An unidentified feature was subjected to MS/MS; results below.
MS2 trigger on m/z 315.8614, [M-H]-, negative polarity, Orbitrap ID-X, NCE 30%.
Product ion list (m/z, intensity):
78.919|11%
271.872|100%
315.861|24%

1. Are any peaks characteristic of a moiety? 78.919 = bromide
2. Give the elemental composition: C9H5Br2NO2
3. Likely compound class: Indoles and derivatives
4. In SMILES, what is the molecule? O=C(O)c1c[nH]c2cc(Br)c(Br)cc12
